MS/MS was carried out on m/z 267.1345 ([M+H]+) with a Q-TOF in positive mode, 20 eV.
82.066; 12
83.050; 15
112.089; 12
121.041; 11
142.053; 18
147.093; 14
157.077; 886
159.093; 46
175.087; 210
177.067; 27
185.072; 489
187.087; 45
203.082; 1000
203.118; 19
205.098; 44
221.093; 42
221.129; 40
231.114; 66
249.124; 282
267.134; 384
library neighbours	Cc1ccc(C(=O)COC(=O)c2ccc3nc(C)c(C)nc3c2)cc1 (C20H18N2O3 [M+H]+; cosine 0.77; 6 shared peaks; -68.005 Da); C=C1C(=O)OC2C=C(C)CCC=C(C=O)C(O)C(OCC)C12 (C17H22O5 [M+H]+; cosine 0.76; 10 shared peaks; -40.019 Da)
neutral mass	266.1267
formula	C13H18N2O4
precursor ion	C13H19N2O4+
rdbe	6
name	6-{[(3-ethoxy-1-hydroxycyclobutyl)methyl]amino}pyridine-2-carboxylic acid
smiles	CCOC1CC(O)(CNc2cccc(C(=O)O)n2)C1
